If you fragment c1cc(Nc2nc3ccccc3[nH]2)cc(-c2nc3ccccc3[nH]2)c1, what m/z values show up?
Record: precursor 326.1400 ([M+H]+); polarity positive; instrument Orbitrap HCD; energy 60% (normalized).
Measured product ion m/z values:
- 92.0493;156
- 93.0572;222
- 107.0603;127
- 193.0760;198
- 194.0840;143
- 208.0870;375
- 234.0901;281
- 326.1402;999
